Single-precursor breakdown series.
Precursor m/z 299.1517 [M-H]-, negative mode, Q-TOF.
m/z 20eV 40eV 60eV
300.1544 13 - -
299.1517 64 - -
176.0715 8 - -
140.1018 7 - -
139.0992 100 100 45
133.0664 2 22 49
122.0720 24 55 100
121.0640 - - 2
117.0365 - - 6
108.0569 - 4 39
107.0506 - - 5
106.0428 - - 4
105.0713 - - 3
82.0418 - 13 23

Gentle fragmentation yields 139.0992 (C6H11N4-) as the main ion, while stronger fragmentation makes 122.0720 (C6H8N3-) the main ion.
Major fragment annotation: 139.0992 C6H11N4-; 133.0664 C9H9O-; 122.0720 C6H8N3-; 108.0569 C5H6N3-; 82.0418 C3H4N3-
What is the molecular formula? C16H20N4O2
Propose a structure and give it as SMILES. CCC(NC(=O)C1CCOc2ccccc21)c1nc(C)n[nH]1
Which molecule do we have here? N-[1-(3-methyl-1H-1,2,4-triazol-5-yl)propyl]-3,4-dihydro-2H-1-benzopyran-4-carboxamide
